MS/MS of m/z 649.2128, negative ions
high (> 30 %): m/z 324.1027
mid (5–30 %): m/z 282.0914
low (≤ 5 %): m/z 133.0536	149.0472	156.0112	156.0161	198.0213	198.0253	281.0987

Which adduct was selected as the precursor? [2M-H]-
What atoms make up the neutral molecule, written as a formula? C14H19N3O4S
Any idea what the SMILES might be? C1(C(N)=O)CCN(S(=O)(=O)c2ccc(NC(C)=O)cc2)CC1
Instrument: Bruker timsTOF Pro 2
CE: 20/40/60 eV combined
Collision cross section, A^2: 232.0
